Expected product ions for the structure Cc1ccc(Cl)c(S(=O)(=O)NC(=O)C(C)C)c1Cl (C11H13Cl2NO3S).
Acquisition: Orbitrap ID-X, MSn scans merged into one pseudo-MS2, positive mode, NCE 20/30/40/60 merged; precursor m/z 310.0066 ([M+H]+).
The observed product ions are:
43.0541 <18> = C3H7+, 71.0488 <14> = C4H7O+, 75.0229 <12>, 89.0385 <32> = C7H5+, 98.9996 <11>, 122.9996 <41> = C7H4Cl+,
124.0074 <14> = C7H5Cl+, 146.9763 <12> = C6H5Cl2+, 158.9763 <100> = C7H5Cl2+, 174.9713 <18>, 222.9383 <36> = C7H5Cl2O2S+, 239.9646 <26> = C7H8Cl2NO2S+
